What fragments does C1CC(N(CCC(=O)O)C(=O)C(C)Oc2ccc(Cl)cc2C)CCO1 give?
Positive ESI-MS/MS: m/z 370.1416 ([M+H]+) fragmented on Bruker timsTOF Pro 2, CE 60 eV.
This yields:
70.065 <5>(C4H8N+)  77.040 <8>(C6H5+)  86.061 <11>(C4H8NO+)  88.040 <7>(C3H6NO2+)  89.039 <16>(C7H5+)  98.060 <8>(C5H8NO+)  99.000 <7>(C5H4Cl+)  100.076 <11>(C5H10NO+)  105.070 <36>(C8H9+)  112.076 <11>(C6H10NO+)
125.016 <100>(C7H6Cl+)  133.065 <9>(C9H9O+)  134.072 <21>  141.010 <24>(C7H6ClO+)  141.047 <13>(C8H10Cl+)  169.042 <37>(C9H10ClO+)
CCS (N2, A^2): 249.6
